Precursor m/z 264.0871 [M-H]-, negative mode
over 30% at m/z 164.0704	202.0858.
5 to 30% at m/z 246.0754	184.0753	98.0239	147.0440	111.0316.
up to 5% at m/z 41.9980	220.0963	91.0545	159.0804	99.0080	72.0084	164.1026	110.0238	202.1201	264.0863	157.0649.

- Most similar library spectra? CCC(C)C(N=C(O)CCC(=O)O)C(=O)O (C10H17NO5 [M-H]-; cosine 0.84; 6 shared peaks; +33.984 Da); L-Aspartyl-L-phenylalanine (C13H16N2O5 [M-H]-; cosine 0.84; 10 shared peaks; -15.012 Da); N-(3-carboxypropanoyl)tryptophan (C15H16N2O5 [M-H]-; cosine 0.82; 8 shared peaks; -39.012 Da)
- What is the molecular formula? C13H15NO5
- Precursor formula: C13H14NO5-
- Formula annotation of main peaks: 246.0754 C13H12NO4-; 202.0858 C12H12NO2-; 164.0704 C9H10NO2-
- Name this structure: Succinic acid L-phenylalanine
- SMILES: O=C(O)CCC(=O)NC(Cc1ccccc1)C(=O)O
- MS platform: Orbitrap ID-X
- Collision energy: 20% (normalized)
